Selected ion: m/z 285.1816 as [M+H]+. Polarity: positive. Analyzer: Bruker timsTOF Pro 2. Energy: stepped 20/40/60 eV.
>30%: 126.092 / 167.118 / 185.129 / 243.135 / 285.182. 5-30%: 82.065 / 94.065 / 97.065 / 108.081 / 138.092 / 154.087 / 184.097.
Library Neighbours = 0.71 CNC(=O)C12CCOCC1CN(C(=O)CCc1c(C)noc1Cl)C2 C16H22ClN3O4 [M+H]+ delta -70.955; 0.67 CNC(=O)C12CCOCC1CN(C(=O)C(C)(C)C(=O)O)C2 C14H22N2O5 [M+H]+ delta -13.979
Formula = C14H24N2O4
Fragments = 243.135 C11H19N2O4+, 167.118 C9H15N2O+, 126.092 C7H12NO+
Smiles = CNC(=O)C12CCOCC1CN(C(=O)COC(C)C)C2
